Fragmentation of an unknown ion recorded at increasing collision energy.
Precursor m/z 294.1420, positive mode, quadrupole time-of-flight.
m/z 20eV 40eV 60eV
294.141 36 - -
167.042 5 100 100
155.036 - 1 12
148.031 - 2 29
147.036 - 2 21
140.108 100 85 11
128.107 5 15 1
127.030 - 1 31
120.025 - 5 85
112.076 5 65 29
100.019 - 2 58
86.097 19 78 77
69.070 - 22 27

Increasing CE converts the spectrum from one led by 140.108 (C8H14NO+) to one led by 167.042 (C8H5F2N2+).
Adduct	[M+H]+
Fragments	167.042 C8H5F2N2+, 140.108 C8H14NO+, 128.107 C7H14NO+, 120.025 C7H3FN+, 112.076 C6H10NO+, 100.019 C7H2N+, 86.097 C5H12N+, 69.070 C5H9+
Formula	C15H17F2N3O
Smiles	N#Cc1cc(F)c(NCCC(=O)N2CCCCC2)c(F)c1
